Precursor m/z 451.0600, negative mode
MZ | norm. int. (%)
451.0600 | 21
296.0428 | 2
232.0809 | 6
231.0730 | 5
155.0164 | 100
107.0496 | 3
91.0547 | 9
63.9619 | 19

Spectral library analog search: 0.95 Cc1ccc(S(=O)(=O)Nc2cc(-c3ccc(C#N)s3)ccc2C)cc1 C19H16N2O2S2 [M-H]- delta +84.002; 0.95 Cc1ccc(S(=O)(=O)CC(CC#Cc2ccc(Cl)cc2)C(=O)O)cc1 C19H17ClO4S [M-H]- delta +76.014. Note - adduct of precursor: [M-H]-. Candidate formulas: C14H20N4O9S2 (+0.2 ppm), C20H18F2N2O4S2 (-0.7 ppm), C12H21ClN2O14 (-1.9 ppm), C22H13FN2O8 (+3.7 ppm); 207 CHNOPSFCl formulas within 5 ppm. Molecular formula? C20H18F2N2O4S2. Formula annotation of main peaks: 91.0547 C7H7-, 63.9619 O2S-. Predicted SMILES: Fc1cc(NS(=O)(=O)c2ccc(C)cc2)c(NS(=O)(=O)c2ccc(C)cc2)cc1F. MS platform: Orbitrap ID-X. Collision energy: merged NCE 20/45/60.
